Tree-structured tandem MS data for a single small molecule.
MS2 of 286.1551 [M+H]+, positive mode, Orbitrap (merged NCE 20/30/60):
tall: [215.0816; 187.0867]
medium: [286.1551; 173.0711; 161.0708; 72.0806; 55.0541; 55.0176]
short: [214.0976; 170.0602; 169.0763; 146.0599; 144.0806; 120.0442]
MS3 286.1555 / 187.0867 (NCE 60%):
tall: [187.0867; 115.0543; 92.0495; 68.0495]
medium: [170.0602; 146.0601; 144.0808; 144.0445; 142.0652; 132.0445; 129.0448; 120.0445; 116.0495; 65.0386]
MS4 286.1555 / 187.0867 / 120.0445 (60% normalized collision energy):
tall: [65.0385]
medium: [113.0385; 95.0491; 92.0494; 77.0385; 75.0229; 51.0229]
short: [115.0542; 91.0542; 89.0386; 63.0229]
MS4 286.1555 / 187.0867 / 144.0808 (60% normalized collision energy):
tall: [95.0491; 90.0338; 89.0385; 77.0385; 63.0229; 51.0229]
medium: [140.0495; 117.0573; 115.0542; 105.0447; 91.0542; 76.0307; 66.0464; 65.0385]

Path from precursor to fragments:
C16H20N3O2+, minus C5H9NO gives C11H11N2O+, minus CHNO gives C10H10N+
Formula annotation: C16H19N3O2
Connectivity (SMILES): CC1CC1NC(=O)CCCc1nc2ccccc2c(=O)[nH]1
